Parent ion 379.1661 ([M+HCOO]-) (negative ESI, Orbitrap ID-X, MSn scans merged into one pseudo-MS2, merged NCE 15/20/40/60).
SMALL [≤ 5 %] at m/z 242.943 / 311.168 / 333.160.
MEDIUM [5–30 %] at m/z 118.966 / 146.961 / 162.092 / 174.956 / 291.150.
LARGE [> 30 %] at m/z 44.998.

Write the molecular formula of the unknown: C21H22N2O2. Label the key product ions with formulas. 333.160 C21H21N2O2-, 291.150 C19H19N2O-, 162.092 C10H12NO-. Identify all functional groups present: amide; benzene ring. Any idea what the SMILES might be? CC(=O)N1C=Cc2ccccc2C1CC(=O)NC(C)c1ccccc1.
